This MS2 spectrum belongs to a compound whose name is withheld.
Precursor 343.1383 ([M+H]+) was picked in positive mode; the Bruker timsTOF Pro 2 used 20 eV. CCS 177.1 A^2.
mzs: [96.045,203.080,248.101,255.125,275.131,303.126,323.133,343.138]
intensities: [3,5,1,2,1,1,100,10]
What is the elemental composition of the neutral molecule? C15H17F3N4O2. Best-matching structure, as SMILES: Cc1cc(CNC(=O)Cn2nc(C(F)(F)F)c3c2CCCC3)on1.
